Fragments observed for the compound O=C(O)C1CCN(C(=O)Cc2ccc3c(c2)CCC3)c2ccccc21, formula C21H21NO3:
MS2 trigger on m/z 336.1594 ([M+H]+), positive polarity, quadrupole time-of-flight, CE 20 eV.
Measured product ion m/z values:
<peak_list>
  <ion x="178.0871" ab="100" annotation="C10H12NO2+"/>
  <ion x="131.0861" ab="56" annotation="C10H11+"/>
  <ion x="336.1601" ab="41" annotation="C21H22NO3+"/>
  <ion x="132.0817" ab="38" annotation="C9H10N+"/>
  <ion x="290.1548" ab="6" annotation="C20H20NO+"/>
</peak_list>
Ion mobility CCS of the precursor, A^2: 181.1
